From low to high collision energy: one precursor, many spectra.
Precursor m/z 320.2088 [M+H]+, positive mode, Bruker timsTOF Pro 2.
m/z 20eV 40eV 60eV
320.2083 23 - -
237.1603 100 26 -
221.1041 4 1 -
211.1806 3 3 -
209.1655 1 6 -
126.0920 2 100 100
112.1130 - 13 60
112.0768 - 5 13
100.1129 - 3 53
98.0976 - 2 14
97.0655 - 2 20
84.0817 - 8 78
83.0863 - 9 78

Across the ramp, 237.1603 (C13H21N2O2+) is the base peak at the low end and 126.0920 (C7H12NO+) at the high end.
Give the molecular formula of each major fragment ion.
237.1603 C13H21N2O2+, 126.0920 C7H12NO+, 112.1130 C7H14N+, 112.0768 C6H10NO+, 100.1129 C6H14N+, 98.0976 C6H12N+, 97.0655 C6H9O+, 84.0817 C5H10N+
Based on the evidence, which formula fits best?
C16H25N5O2
Propose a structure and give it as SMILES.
CC1CCN(C(=O)C2CCCN(C(=O)Nc3cn[nH]c3)C2)CC1
